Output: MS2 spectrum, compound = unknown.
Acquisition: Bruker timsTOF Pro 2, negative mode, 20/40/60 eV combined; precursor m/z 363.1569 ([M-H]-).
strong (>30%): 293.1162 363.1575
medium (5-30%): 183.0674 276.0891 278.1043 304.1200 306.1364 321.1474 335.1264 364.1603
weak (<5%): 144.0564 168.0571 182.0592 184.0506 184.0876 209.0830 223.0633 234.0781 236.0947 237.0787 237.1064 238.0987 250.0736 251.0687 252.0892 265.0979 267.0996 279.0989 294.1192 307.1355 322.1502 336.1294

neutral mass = 364.1648
precursor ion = C19H19N6O2-
formula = C19H20N6O2
rdbe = 13
groups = amide, benzene ring, pyrrolidine
smiles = C12(c3nnc(C)o3)CCC1CCN2C(=O)Cc1ccc(-n2cnnc2)cc1
